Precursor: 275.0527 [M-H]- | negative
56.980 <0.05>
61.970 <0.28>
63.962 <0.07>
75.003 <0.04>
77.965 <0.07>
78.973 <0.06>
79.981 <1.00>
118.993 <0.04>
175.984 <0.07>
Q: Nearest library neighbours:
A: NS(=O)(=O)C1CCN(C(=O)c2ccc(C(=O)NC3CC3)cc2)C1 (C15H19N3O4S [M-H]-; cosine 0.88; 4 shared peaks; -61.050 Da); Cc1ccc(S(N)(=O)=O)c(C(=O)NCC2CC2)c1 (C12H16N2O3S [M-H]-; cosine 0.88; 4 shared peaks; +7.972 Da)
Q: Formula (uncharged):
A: C10H16N2O3S2
Q: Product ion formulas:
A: 79.981 H2NO2S-; 63.962 O2S-; 61.970 NOS-
Q: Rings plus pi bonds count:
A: 4
Q: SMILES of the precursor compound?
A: CCC(C)NC(=O)c1cc(S(N)(=O)=O)c(C)s1
Q: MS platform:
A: Orbitrap ID-X
Q: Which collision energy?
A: NCE 60%
